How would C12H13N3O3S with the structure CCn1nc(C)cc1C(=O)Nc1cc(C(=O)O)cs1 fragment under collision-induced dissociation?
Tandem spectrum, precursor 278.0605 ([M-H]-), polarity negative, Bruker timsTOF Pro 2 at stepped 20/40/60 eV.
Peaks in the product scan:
80.981 8 C4HS-
81.047 6 C4H5N2-
152.083 3 C7H10N3O-
176.083 14
200.083 7
234.071 100 C11H12N3OS-
278.061 4 C12H12N3O3S-
